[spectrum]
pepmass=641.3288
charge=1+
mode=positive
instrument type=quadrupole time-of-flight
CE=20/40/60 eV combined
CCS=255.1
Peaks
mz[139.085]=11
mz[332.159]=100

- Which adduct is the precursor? [2M+Na]+
- Formula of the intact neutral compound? C15H23N3O4
- Assign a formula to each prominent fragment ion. 332.159 C15H23N3NaO4+, 139.085 C5H12N2NaO+
- Rings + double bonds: 6
- Give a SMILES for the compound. CCCNC(=O)CNC(=O)c1[nH]c(C)c(C(=O)OCC)c1C
- What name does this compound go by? ethyl 2,4-dimethyl-5-{[(propylcarbamoyl)methyl]carbamoyl}-1H-pyrrole-3-carboxylate
